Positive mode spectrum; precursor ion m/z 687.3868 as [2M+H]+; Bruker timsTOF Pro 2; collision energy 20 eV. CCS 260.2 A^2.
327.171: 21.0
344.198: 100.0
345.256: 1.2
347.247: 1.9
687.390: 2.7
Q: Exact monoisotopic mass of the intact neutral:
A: 343.1896
Q: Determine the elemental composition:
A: C19H25N3O3
Q: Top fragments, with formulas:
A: 344.198 C19H26N3O3+, 327.171 C19H23N2O3+
Q: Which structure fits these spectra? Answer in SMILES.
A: NC(=O)CN(C(=O)C1CC(=O)N(Cc2ccccc2)C1)C1CCCC1
Q: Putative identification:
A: 2-[1-(1-benzyl-5-oxopyrrolidin-3-yl)-N-cyclopentylformamido]acetamide
